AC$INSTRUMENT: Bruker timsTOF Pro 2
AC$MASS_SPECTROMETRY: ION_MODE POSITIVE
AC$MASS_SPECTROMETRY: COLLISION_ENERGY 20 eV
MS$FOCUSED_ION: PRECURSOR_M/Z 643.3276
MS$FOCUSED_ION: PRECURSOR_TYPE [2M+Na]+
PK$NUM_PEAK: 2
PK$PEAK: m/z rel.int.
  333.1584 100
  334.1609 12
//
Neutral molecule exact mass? 310.1681. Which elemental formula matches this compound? C19H22N2O2.
